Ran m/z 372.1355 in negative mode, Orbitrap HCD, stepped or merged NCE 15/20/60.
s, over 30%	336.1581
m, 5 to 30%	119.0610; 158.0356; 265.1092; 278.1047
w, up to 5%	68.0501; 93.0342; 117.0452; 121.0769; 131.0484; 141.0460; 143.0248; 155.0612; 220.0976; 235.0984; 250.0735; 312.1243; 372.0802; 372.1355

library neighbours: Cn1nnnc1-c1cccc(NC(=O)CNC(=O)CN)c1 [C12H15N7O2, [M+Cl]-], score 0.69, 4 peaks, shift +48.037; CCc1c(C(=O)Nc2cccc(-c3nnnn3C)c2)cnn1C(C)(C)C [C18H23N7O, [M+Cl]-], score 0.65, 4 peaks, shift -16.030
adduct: [M+Cl]-
candidate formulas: C16H32ClNS2 (-1.1 ppm), C16H23F4NO2 (-1.2 ppm), C17H19N7O (+2.9 ppm); 19 CHNOPSFCl formulas within 5 ppm
formula: C17H19N7O
neutral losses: ClH (hydrogen chloride) to 336.1581
groups: amide, benzene ring, imidazole
smiles: CCn1nnnc1-c1cccc(NC(=O)c2cnc3n2CCCC3)c1
